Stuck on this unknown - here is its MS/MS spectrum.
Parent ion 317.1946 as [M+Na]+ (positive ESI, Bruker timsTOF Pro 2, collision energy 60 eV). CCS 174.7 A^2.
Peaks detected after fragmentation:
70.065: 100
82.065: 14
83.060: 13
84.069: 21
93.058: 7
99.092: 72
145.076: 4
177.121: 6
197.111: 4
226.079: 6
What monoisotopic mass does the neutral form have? 294.2056
Parent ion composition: C15H26N4NaO2+
Anyone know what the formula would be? C15H26N4O2
In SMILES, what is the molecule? CC(NC(=O)N1CCN(Cc2ccon2)CC1)C(C)(C)C
